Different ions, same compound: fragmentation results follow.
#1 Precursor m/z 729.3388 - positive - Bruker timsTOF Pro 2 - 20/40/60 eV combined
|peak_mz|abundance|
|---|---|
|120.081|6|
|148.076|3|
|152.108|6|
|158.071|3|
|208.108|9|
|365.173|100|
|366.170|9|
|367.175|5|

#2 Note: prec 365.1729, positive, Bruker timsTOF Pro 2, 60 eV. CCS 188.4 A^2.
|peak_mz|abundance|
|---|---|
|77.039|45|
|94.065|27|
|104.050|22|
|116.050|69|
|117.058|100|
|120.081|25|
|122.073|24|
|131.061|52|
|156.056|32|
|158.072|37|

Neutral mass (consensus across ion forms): 364.1658 from 729.3388 as [2M+H]+, 364.1656 from 365.1729 as [M+H]+
- State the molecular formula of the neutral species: C19H20N6O2
- What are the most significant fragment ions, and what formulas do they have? from the [M+H]+ precursor, 158.072 C9H8N3+, 131.061 C8H7N2+, 117.058 C8H7N+, 116.050 C8H6N+, 77.039 C6H5+
- Any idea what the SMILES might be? C1Cc2nnn(CCOC)c2CC1c1nc(-c2cccc3[nH]ccc23)no1
